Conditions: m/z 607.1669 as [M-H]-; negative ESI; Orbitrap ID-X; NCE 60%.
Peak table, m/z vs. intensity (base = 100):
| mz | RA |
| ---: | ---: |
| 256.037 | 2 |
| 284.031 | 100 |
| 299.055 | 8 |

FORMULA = C28H32O15
CLASS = Flavonoids / Flavonoid glycosides
SMILES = COc1ccc(-c2cc(=O)c3c(O)cc(OC4OC(COC5OC(C)C(O)C(O)C5O)C(O)C(O)C4O)cc3o2)cc1O
NAME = diosmin
REPORTED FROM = Citrus reticulata, Citrus deliciosa, Pratia nummularia, Mentha x piperita and others
